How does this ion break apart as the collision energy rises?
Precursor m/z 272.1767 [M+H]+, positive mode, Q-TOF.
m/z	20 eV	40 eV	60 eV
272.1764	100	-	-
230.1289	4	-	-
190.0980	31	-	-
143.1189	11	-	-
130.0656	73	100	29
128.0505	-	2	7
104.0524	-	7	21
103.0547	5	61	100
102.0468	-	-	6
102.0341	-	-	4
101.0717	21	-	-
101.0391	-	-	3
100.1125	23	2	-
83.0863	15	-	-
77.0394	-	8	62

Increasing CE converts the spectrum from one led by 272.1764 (C16H22N3O+) to one led by 103.0547 (C8H7+).
{"fragments": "190.0980 C10H12N3O+, 143.1189 C7H15N2O+, 130.0656 C9H8N+, 103.0547 C8H7+, 101.0717 C4H9N2O+, 100.1125 C6H14N+, 83.0863 C6H11+, 77.0394 C6H5+", "formula": "C16H21N3O", "smiles": "C=CCC(CC)NC(=O)NC(C)c1cccc(C#N)c1"}
